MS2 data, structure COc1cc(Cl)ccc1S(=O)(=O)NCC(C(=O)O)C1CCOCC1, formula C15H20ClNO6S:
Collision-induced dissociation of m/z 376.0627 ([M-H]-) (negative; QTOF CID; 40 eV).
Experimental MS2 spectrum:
219.9842 100 C7H7ClNO3S-
140.9988 17
187.9578 12 C6H3ClNO2S-
77.9659 4 NO2S-
189.9736 3 C6H5ClNO2S-
Ion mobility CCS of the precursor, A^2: 183.0
